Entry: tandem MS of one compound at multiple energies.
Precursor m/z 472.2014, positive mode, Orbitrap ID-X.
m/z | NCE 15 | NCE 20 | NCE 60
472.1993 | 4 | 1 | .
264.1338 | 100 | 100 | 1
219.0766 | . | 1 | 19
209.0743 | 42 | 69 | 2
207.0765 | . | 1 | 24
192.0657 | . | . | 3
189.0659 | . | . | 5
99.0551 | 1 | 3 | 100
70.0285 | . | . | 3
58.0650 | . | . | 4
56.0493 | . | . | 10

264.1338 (C13H18N3O3+) rules the low-energy spectrum, and 99.0551 (C4H7N2O+) rules the high-energy one.
Anyone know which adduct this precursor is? [M+H]+
Annotate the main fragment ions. 264.1338 C13H18N3O3+, 219.0766 C11H11N2O3+, 209.0743 C10H13N2OS+, 207.0765 C10H11N2O3+, 99.0551 C4H7N2O+
Formula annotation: C23H29N5O4S
Annotation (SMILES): CCN(Cc1nc2cc(OC)c(OC)cc2c(=O)[nH]1)C(=O)NCCN1CCc2sccc2C1
